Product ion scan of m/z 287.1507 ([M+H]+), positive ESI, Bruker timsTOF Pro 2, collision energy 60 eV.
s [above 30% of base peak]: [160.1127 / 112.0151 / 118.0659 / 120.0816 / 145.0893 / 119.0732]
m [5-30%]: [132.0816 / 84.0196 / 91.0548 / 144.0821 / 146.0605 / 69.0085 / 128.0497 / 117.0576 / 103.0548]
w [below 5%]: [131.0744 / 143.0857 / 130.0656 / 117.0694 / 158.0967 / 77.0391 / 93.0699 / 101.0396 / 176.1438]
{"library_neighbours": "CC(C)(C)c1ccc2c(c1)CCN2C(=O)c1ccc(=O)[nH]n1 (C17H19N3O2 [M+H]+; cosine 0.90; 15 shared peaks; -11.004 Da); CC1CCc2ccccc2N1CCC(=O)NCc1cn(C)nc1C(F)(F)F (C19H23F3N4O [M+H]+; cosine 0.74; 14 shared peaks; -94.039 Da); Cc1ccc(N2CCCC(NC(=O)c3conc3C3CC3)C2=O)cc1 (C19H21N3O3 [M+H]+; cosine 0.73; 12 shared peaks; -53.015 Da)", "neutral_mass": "286.1430", "candidate_formulas": "C15H18N4O2 (+1.6 ppm), C12H22ClF3N2 (+3.7 ppm), C10H18F4N4O (+6.1 ppm), C7H23ClN8S (-7.2 ppm), C11H24ClFN2O3 (-8.8 ppm); 23 CHNOPSFCl formulas within 10 ppm", "formula": "C15H18N4O2", "diagnostic_ions": "91.0548 = benzyl/tropylium", "smiles": "CC(C)(C)c1ccc2c(c1)CCN2C(=O)c1nc(=O)[nH][nH]1", "name": "5-(5-tert-butyl-2,3-dihydro-1H-indole-1-carbonyl)-2,3-dihydro-1H-1,2,4-triazol-3-one"}
